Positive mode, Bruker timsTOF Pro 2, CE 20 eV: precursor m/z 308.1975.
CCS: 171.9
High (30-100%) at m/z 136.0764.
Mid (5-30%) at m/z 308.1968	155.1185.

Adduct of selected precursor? [M+H]+
What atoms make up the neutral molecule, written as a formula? C16H25N3O3
Structure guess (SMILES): CCc1c(C(=O)N2CCCC(O)(CC(=O)NC)C2)ccn1C
What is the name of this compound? 2-[1-(2-ethyl-1-methyl-1H-pyrrole-3-carbonyl)-3-hydroxypiperidin-3-yl]-N-methylacetamide
